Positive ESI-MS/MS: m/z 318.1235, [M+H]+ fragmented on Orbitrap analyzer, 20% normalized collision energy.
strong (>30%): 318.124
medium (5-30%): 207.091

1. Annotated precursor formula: C19H16N3O2+
2. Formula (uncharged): C19H15N3O2
3. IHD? 14
4. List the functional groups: methoxy; benzene ring; pyrazole; pyrimidine
5. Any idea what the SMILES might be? c1cc(OC)cc(-c2cc3nc(-c4ccccc4)cc(=O)n3[nH]2)c1
